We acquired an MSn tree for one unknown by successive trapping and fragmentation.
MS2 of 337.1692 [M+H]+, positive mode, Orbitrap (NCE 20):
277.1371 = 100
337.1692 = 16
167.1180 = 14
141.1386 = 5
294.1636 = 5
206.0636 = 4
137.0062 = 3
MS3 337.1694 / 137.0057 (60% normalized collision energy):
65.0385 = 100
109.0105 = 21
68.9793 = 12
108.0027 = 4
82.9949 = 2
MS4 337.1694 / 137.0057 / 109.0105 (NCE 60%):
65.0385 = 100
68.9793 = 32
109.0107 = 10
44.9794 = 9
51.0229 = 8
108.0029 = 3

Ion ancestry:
C16H25N4O2S+, minus C9H20N4O gives C7H5OS+, minus CO gives C6H5S+
formula	C16H24N4O2S
name	(3-{[1,3'-bipyrrolidin]-1'-yl}-3-oxo-1-(thiophen-2-yl)propyl)urea
smiles	NC(=O)NC(CC(=O)N1CCC(N2CCCC2)C1)c1cccs1
